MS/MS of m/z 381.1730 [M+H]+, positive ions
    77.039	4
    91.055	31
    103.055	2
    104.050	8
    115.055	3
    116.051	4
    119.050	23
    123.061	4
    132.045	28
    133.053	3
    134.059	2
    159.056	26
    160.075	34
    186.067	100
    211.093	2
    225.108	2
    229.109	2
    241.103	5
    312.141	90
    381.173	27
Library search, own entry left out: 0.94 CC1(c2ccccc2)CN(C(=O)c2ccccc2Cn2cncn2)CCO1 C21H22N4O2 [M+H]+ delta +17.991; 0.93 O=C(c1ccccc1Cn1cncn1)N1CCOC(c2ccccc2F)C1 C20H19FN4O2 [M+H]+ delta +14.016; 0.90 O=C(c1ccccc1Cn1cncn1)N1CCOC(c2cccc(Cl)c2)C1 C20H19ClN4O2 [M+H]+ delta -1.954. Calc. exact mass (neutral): 380.1649. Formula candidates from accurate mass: C21H21FN4O2 (+2.3 ppm), C13H22F6N4O2 (+2.7 ppm), C11H19F3N10O2 (+3.3 ppm), C16H22ClFN8 (+4.5 ppm); 94 CHNOPSFCl formulas within 10 ppm. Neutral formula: C21H21FN4O2. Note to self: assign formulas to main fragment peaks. 312.141 C19H19FNO2+; 160.075 C10H10NO+; 132.045 C8H6NO+; 123.061 C8H8F+; 119.050 C8H7O+. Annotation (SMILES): Cc1cc(C2CN(C(=O)c3ccccc3Cn3cncn3)CCO2)ccc1F. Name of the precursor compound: 2-(4-fluoro-3-methylphenyl)-4-{2-[(1H-1,2,4-triazol-1-yl)methyl]benzoyl}morpholine. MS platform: Bruker timsTOF Pro 2. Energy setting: stepped 20/40/60 eV. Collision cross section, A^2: 193.8.
